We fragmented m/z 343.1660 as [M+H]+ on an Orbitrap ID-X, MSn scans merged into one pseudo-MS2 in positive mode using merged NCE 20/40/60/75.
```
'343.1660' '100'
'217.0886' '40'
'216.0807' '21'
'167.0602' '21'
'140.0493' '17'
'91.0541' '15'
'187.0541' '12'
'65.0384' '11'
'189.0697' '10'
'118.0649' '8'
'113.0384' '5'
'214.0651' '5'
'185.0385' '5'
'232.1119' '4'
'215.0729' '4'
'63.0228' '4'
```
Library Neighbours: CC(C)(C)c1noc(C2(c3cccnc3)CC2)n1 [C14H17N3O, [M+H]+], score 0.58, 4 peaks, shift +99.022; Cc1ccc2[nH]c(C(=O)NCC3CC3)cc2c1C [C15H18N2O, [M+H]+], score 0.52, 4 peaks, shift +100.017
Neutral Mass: 342.1593
Candidate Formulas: C12H19F5N6 (-1.2 ppm), C11H24ClFN6O3 (+1.4 ppm), C20H18N6 (-1.7 ppm), C17H27O5P (-2.6 ppm), C16H26ClF3O2 (+4.0 ppm); 27 CHNOPSFCl formulas within 5 ppm
Formula: C20H18N6
Precursor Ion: C20H19N6+
Smiles: Cc1ccc(-c2nc3c(N)nnc(N)c3nc2-c2ccc(C)cc2)cc1
